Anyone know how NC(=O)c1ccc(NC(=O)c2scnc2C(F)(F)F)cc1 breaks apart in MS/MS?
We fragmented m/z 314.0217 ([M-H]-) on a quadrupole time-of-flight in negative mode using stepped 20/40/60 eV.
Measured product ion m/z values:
{"ions": {"124.9680": 1000, "151.9790": 502, "161.0361": 532}}
CCS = 174.2
